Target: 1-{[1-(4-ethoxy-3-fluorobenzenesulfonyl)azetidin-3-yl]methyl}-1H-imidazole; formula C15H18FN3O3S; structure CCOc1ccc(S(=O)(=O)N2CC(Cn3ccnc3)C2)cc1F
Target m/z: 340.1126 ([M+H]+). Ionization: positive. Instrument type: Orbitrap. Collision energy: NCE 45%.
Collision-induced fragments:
# strong (30-100%)
109.076 [C6H9N2+]	127.019	167.061	174.986 [C6H4FO3S+]	203.017 [C8H8FO3S+]	340.112 [C15H19FN3O3S+]
# medium (5-30%)
69.045 [C3H5N2+]	139.030
